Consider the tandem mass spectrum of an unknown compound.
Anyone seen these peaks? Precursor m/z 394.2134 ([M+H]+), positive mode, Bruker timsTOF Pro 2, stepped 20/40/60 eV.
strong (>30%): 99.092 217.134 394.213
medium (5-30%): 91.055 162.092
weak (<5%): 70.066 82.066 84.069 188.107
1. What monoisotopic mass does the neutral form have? 393.2052
2. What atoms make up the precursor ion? C23H28N3O3+
3. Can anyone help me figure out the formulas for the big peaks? 217.134 C13H17N2O+, 188.107 C12H14NO+, 162.092 C10H12NO+, 99.092 C5H11N2+, 91.055 C7H7+, 70.066 C4H8N+
4. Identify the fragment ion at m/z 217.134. C13H17N2O+
5. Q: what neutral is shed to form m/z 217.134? C10H11NO2
6. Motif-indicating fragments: 91.055 = benzyl/tropylium
7. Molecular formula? C23H27N3O3
8. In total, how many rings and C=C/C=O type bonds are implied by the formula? 12
9. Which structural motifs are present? amide; tertiary amine; benzene ring; piperazine
10. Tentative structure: O=C(Cc1ccccc1)N1CCN(CCC(=O)N2CCOc3ccccc32)CC1
